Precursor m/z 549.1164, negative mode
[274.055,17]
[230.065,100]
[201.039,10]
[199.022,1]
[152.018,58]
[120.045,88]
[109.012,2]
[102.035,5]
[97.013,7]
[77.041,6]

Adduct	[2M-H]-
Formula	C14H13NO3S
Fragments	274.055 C14H12NO3S-, 230.065 C13H12NOS-, 152.018 C7H6NOS-, 120.045 C7H6NO-, 97.013 C5H5S-
Rdbe	9
Groups	carboxylic acid, amide, benzene ring, thiophene
Smiles	O=C(O)c1cccc(C(=O)NCCc2ccsc2)c1
Instrument	Bruker timsTOF Pro 2
Collision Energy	60 eV
Ccs	231.4
